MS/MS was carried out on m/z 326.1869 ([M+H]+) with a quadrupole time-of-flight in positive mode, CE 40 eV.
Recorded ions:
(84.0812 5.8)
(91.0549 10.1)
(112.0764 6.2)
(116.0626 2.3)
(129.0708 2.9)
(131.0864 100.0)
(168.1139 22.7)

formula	C19H23N3O2
smiles	Cc1noc(C2CCN(C(=O)C3CCCc4ccccc43)CC2)n1
name	4-(3-methyl-1,2,4-oxadiazol-5-yl)-1-(1,2,3,4-tetrahydronaphthalene-1-carbonyl)piperidine
